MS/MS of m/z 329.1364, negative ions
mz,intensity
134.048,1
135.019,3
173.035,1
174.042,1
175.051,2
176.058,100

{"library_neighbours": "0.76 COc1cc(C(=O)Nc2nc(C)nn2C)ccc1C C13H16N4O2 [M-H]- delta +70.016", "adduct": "[M-H]-", "candidate_formulas": "C15H18N6O3 (-1.1 ppm), C23H22S (-1.7 ppm), C12H24F2N2O4S (+3.6 ppm); 28 CHNOPSFCl formulas within 5 ppm", "formula": "C15H18N6O3", "smiles": "COc1cc2c(cc1NC(=O)NCc1cnn(C)n1)NC(=O)CC2", "instrument": "Orbitrap ID-X", "collision_energy": "60% (normalized)"}
